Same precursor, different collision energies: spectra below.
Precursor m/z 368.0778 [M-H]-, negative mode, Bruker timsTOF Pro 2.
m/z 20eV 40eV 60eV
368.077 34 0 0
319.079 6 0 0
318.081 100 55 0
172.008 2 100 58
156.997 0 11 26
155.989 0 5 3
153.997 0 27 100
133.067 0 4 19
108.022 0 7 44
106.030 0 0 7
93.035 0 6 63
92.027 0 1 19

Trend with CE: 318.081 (C16H16NO4S-) dominant early, 153.997 (C6H4NO2S-) dominant late.
1. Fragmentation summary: 318.081 C16H16NO4S-, 172.008 C6H6NO3S-, 156.997 C6H5O3S-, 153.997 C6H4NO2S-, 93.035 C6H5O-, 92.027 C6H4O-
2. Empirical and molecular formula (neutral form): C17H17F2NO4S
3. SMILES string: O=S(=O)(NCC1CCOc2ccccc21)c1ccccc1OC(F)F
4. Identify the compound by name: 2-(difluoromethoxy)-N-[(3,4-dihydro-2H-1-benzopyran-4-yl)methyl]benzene-1-sulfonamide
